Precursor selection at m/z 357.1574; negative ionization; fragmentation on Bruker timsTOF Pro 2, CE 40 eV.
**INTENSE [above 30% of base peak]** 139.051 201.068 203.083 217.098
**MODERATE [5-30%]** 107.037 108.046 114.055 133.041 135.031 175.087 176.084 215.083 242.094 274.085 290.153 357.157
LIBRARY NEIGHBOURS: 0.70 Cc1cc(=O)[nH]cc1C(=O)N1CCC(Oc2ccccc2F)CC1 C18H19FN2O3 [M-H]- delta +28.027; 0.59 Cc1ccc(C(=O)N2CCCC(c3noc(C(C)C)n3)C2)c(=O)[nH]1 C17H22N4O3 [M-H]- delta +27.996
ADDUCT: [M-H]-
FORMULA: C18H22N4O4
FRAGMENTS: 217.098 C12H13N2O2-; 203.083 C11H11N2O2-; 201.068 C11H9N2O2-; 139.051 C6H7N2O2-; 133.041 C7H5N2O-
SMILES: Cc1nc(O)ccc1C(=O)N1CCCCC1c1nnc(C2CCCO2)o1
